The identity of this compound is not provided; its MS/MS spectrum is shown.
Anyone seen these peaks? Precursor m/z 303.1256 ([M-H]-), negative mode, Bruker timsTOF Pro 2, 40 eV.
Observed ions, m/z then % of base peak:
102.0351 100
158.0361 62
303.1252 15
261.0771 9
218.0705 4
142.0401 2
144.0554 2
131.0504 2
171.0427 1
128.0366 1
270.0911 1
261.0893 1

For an [M-H]- ion, the uncharged species has mass 303.1256 + 1.0073 = 304.1329 Da.
Accurate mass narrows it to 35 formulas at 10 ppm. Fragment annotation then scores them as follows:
C18H16N4O +1.5 ppm, 89%
C15H17FN4O2 -2.2 ppm, 88%
C15H20N4OS -9.6 ppm, 88%
Tied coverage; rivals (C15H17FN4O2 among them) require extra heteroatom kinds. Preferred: C18H16N4O, +1.5 ppm, RDBE 13.
What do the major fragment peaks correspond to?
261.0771 C15H9N4O-, loss of propene (C3H6)
218.0705 C14H8N3-, loss of C4H7NO
158.0361 C8H4N3O-, loss of C10H11N
102.0351 C7H4N-, loss of C11H11N3O
Conclusion: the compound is CCCn1c(NC(=O)c2ccc(C#N)cc2)nc2ccccc21, formula C18H16N4O.
